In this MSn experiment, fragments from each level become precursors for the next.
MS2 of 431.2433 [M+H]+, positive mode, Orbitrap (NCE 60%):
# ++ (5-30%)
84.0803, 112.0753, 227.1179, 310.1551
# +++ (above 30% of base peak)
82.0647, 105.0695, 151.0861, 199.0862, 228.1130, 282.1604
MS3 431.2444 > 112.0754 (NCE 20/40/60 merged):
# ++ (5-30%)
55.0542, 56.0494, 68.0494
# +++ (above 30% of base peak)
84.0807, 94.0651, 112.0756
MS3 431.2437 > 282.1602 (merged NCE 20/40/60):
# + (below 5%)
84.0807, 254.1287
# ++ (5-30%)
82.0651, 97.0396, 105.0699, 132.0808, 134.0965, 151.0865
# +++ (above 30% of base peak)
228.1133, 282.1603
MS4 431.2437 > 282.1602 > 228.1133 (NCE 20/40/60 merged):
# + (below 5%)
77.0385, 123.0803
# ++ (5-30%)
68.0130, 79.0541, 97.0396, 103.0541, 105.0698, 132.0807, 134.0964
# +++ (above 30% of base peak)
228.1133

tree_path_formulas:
C26H31N4O2+ -(C20H21N3O)-> C6H10NO+
C26H31N4O2+ -(C9H11NO)-> C17H20N3O+ -(C4H6)-> C13H14N3O+
Question: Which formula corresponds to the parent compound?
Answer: C26H30N4O2
Question: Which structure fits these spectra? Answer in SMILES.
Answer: Cc1cc(C)cc(Oc2cc(N3CCC(C(=O)NCCc4ccccc4)CC3)ncn2)c1
